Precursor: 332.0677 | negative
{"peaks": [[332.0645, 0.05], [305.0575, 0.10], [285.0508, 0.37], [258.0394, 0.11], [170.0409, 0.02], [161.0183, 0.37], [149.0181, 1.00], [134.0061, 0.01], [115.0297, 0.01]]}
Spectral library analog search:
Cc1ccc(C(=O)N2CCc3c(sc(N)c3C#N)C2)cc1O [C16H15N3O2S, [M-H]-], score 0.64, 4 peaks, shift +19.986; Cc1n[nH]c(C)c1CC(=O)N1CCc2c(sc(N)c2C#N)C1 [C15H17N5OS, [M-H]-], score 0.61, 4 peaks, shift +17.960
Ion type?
[M-H]-
Which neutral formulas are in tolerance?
C16H13F2N3OS (+0.7 ppm), C12H19ClF3NO2S (-8.2 ppm), C15H21Cl2NOS (+8.7 ppm); 82 CHNOPSFCl formulas within 10 ppm
Elemental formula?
C16H13F2N3OS
Peak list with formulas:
305.0575 C15H11F2N2OS-; 285.0508 C15H10FN2OS-; 161.0183 C8H5N2S-; 149.0181 C7H5N2S-
Losses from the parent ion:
CHN (hydrogen cyanide) to 305.0575
Connectivity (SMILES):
c1(N)sc2c(c1C#N)CCN(C(=O)c1cc(F)c(C)cc1F)C2
Instrument:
Bruker timsTOF Pro 2
Which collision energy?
20 eV
CCS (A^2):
175.6
